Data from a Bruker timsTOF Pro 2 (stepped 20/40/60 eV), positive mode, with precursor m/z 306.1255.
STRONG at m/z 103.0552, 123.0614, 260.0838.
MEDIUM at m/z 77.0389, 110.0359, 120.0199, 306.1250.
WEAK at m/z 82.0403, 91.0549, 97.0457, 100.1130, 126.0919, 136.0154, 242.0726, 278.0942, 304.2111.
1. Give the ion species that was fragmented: [M+H]+
2. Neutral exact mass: 305.1176
3. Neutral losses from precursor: C2H6O (ethanol) to 260.0838
4. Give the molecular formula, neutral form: C15H16FN3O3
5. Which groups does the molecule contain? ester, amide, benzene ring, pyrazole, aryl fluoride
6. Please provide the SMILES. CCOC(=O)c1cc(NC(=O)C(C)c2cccc(F)c2)[nH]n1
